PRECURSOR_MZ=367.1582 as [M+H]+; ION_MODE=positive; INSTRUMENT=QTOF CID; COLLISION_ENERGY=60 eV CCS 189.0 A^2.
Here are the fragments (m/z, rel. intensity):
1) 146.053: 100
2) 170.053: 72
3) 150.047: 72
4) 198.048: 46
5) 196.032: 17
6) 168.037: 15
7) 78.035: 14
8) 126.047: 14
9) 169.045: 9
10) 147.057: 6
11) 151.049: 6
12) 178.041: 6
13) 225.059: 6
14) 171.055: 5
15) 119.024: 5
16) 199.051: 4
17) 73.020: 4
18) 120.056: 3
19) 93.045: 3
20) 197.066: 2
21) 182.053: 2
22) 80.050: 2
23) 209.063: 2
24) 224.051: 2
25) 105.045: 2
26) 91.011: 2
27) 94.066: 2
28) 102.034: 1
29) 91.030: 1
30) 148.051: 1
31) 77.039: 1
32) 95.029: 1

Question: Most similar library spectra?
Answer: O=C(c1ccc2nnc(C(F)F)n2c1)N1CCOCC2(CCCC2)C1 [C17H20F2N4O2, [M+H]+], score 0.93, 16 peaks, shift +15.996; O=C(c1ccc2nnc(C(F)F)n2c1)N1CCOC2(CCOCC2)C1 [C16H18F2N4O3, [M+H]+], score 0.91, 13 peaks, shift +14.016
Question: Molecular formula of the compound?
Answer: C17H20F2N4O3
Question: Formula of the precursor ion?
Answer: C17H21F2N4O3+
Question: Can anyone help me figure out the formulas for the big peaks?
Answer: 198.048 C8H6F2N3O+; 196.032 C8H4F2N3O+; 170.053 C7H6F2N3+; 168.037 C7H4F2N3+; 150.047 C7H5FN3+
Question: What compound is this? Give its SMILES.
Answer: CC1CN(C(=O)c2ccc3nnc(C(F)F)n3c2)CC2(CCOCC2)O1
Question: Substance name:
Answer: 4-[3-(difluoromethyl)-[1,2,4]triazolo[4,3-a]pyridine-6-carbonyl]-2-methyl-1,9-dioxa-4-azaspiro[5.5]undecane
